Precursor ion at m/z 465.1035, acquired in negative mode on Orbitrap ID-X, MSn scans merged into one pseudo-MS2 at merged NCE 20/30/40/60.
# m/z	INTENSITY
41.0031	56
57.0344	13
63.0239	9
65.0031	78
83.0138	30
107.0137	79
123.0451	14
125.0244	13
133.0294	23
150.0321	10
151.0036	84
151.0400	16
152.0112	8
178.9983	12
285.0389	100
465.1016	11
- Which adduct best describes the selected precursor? [M-H]-
- State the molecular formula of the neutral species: C21H22O12
- Which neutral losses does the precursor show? C6H12O6 (a hexose) to 285.0389
- Biosynthetic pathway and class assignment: Shikimates and Phenylpropanoids > Flavonoids > Dihydroflavonols
- Which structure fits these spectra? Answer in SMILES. O=C1c2c(O)cc(O)cc2OC(c2ccc(O)c(O)c2)C1OC1OC(CO)C(O)C(O)C1O
- What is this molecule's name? Taxifolin-3-glucoside
- Taxa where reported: Tamarix senegalensis, Tamarix nilotica, Hibiscus mutabilis and others
